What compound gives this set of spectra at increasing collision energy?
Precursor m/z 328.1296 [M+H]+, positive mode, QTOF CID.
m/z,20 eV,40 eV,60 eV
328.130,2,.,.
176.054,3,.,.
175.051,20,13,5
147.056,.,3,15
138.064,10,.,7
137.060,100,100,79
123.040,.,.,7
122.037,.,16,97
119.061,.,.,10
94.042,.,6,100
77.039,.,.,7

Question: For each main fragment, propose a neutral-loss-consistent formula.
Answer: 175.051 C9H7N2O2+; 147.056 C8H7N2O+; 137.060 C8H9O2+
Question: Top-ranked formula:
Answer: C17H17N3O4
Question: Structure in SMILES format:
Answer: COc1ccc(CNC(=O)c2ccc3c(c2)[nH]c(=O)n3C)cc1O
